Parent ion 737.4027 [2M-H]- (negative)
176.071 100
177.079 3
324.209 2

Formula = C21H27N3O3
Fragments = 176.071 C10H10NO2-
Groups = carboxylic acid; amide; benzene ring; pyrazole
Smiles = Cc1nn(CC(C)C)c(C)c1CC(=O)N1Cc2ccccc2CC1C(=O)O
Instrument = Bruker timsTOF Pro 2
Collision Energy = 60 eV
Ccs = 268.5
